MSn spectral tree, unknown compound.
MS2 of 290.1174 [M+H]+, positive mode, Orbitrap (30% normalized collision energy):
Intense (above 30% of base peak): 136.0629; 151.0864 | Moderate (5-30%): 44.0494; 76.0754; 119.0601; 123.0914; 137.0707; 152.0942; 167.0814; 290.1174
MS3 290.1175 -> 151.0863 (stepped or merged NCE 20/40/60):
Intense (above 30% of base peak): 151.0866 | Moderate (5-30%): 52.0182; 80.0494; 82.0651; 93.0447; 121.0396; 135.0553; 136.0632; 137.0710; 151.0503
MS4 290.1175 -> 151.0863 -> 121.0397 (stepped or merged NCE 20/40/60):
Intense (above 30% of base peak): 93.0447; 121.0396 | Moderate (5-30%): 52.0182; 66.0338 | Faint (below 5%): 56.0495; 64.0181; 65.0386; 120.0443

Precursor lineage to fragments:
C11H20N3O4S+ -(C3H9NO3S)-> C8H11N2O+ -(C2H6)-> C6H5N2O+
{"formula": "C11H19N3O4S", "smiles": "CCNS(=O)(=O)c1cc(OC)ncc1NCCOC"}
